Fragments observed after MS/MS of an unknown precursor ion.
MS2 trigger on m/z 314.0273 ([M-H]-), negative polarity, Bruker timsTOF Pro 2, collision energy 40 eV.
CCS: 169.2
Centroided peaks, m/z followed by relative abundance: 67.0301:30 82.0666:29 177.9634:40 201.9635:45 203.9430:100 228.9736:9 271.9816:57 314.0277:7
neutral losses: C3H6 (propene) to 271.9816
formula: C13H12Cl2FN3O
smiles: c1(NC(=O)c2ccnn2C(C)C)cc(Cl)c(F)c(Cl)c1
